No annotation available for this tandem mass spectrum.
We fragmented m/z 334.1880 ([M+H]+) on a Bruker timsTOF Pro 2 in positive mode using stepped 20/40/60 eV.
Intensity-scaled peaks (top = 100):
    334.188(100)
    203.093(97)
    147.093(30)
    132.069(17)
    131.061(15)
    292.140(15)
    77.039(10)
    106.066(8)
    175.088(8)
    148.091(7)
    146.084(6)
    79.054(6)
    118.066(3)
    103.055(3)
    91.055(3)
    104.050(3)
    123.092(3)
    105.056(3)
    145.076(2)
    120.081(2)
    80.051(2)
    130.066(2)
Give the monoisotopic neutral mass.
333.1801
Assigned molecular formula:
C16H23N5O3
Which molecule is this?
propan-2-yl 3-({1',3',5'-trimethyl-1H,1'H-[3,4'-bipyrazol]-5-yl}formamido)propanoate
Proposed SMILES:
Cc1nn(C)c(C)c1-c1cc(C(=O)NCCC(=O)OC(C)C)[nH]n1
